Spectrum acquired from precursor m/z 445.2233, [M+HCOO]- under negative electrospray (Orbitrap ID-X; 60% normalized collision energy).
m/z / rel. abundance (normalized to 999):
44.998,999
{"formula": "C24H32O5", "precursor_ion": "C25H33O7-", "fragments": "44.998 CHO2-", "class": "Steroids and steroid derivatives / Pregnane steroids", "smiles": "CCC(=O)OC1(C(C)=O)CCC2C3CCC4=CC(=O)C=CC4(C)C3C(O)CC21C", "name": "deprodone propionate"}
